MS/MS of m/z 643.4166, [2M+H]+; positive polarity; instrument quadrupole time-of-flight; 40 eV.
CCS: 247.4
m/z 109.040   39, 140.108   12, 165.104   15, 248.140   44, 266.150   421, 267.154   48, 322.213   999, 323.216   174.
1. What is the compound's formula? C17H27N3O3
2. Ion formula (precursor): C34H55N6O6+
3. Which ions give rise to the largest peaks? 322.213 C17H28N3O3+; 266.150 C13H20N3O3+; 248.140 C13H18N3O2+; 109.040 C5H5N2O+
4. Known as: 3-[1-(1-tert-butyl-5-methyl-1H-pyrazole-3-carbonyl)piperidin-2-yl]propanoic acid
5. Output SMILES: Cc1cc(C(=O)N2CCCCC2CCC(=O)O)nn1C(C)(C)C
